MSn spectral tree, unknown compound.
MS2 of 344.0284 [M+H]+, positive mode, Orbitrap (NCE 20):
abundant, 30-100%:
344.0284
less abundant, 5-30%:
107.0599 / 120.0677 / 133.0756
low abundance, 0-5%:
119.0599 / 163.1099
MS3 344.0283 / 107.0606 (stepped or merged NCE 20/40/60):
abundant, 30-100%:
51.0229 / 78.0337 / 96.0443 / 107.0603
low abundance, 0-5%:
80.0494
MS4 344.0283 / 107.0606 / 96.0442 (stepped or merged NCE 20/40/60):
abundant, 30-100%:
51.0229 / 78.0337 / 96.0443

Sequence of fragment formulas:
C13H15ClN3O2S2+, minus C7H8ClNO2S2 gives C6H7N2+
{"formula": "C13H14ClN3O2S2", "name": "5-chloro-N-methyl-N-[1-(pyridin-2-yl)azetidin-3-yl]thiophene-2-sulfonamide", "smiles": "CN(C1CN(c2ccccn2)C1)S(=O)(=O)c1ccc(Cl)s1"}
